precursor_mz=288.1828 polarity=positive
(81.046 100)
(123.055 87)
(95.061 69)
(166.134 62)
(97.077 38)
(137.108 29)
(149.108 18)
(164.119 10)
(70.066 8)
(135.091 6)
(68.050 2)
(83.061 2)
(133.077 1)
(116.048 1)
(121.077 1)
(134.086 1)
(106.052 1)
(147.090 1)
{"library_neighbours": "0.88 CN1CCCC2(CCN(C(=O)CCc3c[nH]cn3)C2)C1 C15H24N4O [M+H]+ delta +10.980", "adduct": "[M+H]+", "candidate_formulas": "C13H26N3O2P (-2.6 ppm), C15H21N5O (+3.2 ppm), C9H23F2N5O3 (-4.8 ppm), C14H25NO5 (+7.8 ppm); 10 CHNOPSFCl formulas within 10 ppm", "formula": "C15H21N5O", "fragments": "123.055 C6H7N2O+; 95.061 C5H7N2+; 81.046 C4H5N2+", "rdbe": "8", "groups": "amide; piperidine; imidazole; pyrazole", "smiles": "Cc1cc(C2CCCN(C(=O)CCc3c[nH]cn3)C2)[nH]n1", "instrument": "Bruker timsTOF Pro 2", "collision_energy": "40 eV", "ccs": "170.8"}
